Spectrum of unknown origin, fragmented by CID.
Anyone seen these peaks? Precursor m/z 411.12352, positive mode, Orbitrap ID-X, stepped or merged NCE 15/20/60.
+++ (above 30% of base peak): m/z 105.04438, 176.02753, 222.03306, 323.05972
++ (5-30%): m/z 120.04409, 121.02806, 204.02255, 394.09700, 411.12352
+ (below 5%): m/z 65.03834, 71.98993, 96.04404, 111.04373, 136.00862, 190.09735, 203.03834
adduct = [M+H]+
formula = C19H18N6O3S
smiles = c1(C(=O)Nc2ccc(C(=O)NCCC(N)=O)cc2)csc(Nc2ccccn2)n1
